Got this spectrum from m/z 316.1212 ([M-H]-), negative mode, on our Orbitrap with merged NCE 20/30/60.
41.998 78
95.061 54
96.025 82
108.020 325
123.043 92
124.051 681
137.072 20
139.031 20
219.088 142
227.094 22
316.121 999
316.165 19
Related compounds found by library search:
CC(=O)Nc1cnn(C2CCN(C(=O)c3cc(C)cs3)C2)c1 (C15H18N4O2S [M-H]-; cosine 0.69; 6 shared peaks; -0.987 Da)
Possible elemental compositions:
C15H16FN5O2 (-1.0 ppm), C7H18ClF2N9O (-1.9 ppm), C11H25Cl2N3O3 (+3.7 ppm); 23 CHNOPSFCl formulas within 5 ppm
Which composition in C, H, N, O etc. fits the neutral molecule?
C15H16FN5O2
Putative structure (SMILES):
n1ccc(C(=O)N2CCC(n3cc(NC(C)=O)cn3)C2)c(F)c1
